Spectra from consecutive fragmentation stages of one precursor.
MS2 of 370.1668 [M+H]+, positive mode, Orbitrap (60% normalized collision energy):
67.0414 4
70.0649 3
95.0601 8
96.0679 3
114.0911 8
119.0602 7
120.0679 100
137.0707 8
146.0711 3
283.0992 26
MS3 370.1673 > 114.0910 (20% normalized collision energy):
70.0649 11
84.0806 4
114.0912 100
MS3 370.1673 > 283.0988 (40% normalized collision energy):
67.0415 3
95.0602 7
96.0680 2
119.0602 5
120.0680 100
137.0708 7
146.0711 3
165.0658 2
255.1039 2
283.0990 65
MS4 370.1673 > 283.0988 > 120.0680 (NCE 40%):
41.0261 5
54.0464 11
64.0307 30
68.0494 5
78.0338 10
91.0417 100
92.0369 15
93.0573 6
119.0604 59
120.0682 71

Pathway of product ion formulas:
C19H21FN5O2+ -(C13H9FN4O)-> C6H12NO+
C19H21FN5O2+ -(C4H9NO)-> C15H12FN4O+ -(C8H4FN2O)-> C7H8N2+
Formula: C19H20FN5O2
Name: 5-[3-(4-FLUOROPHENYL)-1,2,4-OXADIAZOL-5-YL]-N-[2-(MORPHOLIN-4-YL)ETHYL]PYRIDIN-2-AMINE
Smiles: Fc1ccc(-c2noc(-c3ccc(NCCN4CCOCC4)nc3)n2)cc1
